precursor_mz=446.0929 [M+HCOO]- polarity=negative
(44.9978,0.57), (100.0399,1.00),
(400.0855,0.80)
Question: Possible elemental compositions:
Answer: C14H22Cl2F5NO2 (-0.2 ppm), C22H21Cl2NO2 (-0.6 ppm), C20H17ClFN3O3 (+1.1 ppm), C10H24Cl2F2N5O3P (-3.7 ppm); 87 CHNOPSFCl formulas within 5 ppm
Question: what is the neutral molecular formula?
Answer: C20H17ClFN3O3
Question: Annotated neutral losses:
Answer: CH2O2 (formic acid from the adduct) to 400.0855
Question: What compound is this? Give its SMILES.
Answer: c1(-n2nc(-c3ccc(Cl)cc3)cc(C(=O)NC(C)CO)c2=O)cccc(F)c1
Question: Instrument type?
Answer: Orbitrap ID-X
Question: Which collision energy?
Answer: NCE 15/20/60 merged
